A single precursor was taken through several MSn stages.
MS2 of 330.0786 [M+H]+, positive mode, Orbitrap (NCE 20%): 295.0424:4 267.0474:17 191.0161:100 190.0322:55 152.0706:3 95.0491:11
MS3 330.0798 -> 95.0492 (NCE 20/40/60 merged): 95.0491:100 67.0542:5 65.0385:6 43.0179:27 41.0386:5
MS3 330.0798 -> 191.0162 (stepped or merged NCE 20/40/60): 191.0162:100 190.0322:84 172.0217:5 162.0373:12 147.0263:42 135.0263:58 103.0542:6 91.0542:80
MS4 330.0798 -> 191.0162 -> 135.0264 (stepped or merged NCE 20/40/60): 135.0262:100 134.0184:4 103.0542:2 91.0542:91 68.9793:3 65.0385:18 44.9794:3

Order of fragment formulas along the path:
C17H16NO4S+ -(C11H9NO3S)-> C6H7O+
C17H16NO4S+ -(C7H9NO2)-> C10H7O2S+ -(C2O2)-> C8H7S+
{"formula": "C17H15NO4S", "smiles": "Cc1ccc(CC(=O)NCc2c(C(=O)O)sc3ccccc23)o1"}
